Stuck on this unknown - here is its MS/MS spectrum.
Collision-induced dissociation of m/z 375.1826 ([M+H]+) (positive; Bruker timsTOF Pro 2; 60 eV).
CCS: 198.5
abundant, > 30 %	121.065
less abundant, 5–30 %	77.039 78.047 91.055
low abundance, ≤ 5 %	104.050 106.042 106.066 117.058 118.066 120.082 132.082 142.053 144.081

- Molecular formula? C22H22N4O2
- Annotation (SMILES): COc1ccc(Cc2nc(C#N)c(N3CCN(c4ccccc4)CC3)o2)cc1
